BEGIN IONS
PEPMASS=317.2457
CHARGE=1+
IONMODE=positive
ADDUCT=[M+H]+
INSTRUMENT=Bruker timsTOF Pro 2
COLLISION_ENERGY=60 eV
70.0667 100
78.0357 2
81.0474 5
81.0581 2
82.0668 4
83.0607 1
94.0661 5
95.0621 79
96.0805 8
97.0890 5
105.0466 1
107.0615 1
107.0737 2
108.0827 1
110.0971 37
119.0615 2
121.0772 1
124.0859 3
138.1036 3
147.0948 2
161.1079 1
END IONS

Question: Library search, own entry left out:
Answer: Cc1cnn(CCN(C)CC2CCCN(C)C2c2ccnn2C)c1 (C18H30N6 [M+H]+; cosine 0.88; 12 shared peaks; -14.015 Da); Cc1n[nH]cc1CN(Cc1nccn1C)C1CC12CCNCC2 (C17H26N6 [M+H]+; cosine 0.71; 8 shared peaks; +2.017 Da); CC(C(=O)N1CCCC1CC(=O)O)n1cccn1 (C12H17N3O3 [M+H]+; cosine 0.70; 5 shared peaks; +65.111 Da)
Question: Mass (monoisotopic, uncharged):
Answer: 316.2375
Question: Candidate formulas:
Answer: C19H31F3 (+2.0 ppm), C17H28N6 (+2.8 ppm), C16H33ClN4 (-3.0 ppm), C21H32O2 (-5.7 ppm); 8 CHNOPSFCl formulas within 10 ppm
Question: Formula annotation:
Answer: C17H28N6
Question: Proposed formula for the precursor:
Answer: C17H29N6+
Question: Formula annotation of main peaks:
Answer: 138.1036 C7H12N3+; 110.0971 C7H12N+; 97.0890 C6H11N+; 96.0805 C6H10N+; 95.0621 C5H7N2+; 94.0661 C6H8N+; 82.0668 C5H8N+; 70.0667 C4H8N+
Question: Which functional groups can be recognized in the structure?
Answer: tertiary amine, piperidine, pyrazole
Question: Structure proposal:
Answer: C(Cn1cccn1)N(C)CC1CCCN(C)C1c1ccnn1C
